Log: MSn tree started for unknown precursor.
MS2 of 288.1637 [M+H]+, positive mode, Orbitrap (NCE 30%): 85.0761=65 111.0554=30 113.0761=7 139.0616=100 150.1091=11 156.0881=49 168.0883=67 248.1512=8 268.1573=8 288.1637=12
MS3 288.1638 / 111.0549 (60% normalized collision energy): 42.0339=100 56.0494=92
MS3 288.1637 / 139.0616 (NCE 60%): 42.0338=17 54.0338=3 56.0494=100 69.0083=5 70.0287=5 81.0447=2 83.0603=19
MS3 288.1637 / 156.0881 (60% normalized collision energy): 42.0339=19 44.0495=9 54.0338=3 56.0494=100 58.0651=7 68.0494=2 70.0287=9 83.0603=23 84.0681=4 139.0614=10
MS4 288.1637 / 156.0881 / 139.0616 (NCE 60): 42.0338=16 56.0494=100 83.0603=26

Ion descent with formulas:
C12H20F2N5O+, minus C7H13F2N3 gives C5H7N2O+
C12H20F2N5O+, minus C7H13F2N gives C5H7N4O+
C12H20F2N5O+, minus C7H10F2 gives C5H10N5O+, minus H3N gives C5H7N4O+
1. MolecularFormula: C12H19F2N5O
2. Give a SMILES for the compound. Cc1c(NC(=O)NCC2CCCCC2(F)F)nnn1C
3. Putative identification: 1-[(2,2-difluorocyclohexyl)methyl]-3-(1,5-dimethyl-1H-1,2,3-triazol-4-yl)urea
